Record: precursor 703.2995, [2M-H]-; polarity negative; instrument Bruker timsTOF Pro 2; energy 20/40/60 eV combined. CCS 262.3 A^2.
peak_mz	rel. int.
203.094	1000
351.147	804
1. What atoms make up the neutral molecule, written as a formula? C19H20N4O3
2. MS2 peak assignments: 351.147 C19H19N4O3-, 203.094 C10H11N4O-
3. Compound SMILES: CC(C)n1ncc2cc(C(=O)NCC(C(=O)O)c3ccccc3)cnc21
